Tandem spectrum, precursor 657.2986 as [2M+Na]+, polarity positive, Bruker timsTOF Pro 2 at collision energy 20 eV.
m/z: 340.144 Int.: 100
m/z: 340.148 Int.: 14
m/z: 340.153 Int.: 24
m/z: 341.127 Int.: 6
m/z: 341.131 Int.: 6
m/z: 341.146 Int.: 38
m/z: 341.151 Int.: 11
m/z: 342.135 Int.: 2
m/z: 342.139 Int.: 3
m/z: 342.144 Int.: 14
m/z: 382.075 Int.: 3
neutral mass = 317.1562
formula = C17H23N3OS
precursor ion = C34H46N6NaO2S2+
